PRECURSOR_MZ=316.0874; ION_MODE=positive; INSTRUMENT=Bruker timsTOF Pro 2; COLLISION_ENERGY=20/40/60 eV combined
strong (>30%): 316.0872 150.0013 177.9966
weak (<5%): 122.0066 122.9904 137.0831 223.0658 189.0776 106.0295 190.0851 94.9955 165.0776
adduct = [M+H]+
formula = C14H13N5O2S
smiles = Cc1nnc2n1CCN(C(=O)c1cnc(-c3ccco3)s1)C2
